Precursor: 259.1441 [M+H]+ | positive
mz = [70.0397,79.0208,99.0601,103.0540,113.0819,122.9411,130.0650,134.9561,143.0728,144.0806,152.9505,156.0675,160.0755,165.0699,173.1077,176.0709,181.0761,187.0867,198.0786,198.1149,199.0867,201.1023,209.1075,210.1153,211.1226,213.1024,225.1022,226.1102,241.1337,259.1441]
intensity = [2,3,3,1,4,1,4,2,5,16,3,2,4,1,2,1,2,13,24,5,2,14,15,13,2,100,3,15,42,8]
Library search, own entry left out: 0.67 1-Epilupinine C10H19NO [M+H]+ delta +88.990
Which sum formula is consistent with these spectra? C15H18N2O2
Which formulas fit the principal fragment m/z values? 241.1337 C15H17N2O+; 213.1024 C13H13N2O+; 198.0786 C12H10N2O+
What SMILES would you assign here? COc1cccc2c(N3CCCC(O)C3)nccc12
Instrument: Orbitrap ID-X
Which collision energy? 45% (normalized)
